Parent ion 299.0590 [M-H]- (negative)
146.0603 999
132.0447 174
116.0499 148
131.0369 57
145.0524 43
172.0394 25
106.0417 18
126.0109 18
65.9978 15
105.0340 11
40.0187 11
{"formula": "C16H13ClN2O2", "smiles": "Cc1cccc2c(CC(=O)Nc3ccc(Cl)cc3)noc12", "name": "N-(4-chlorophenyl)-2-(7-methyl-1,2-benzisoxazol-3-yl)acetamide", "instrument": "Orbitrap ID-X", "collision_energy": "NCE 60%"}
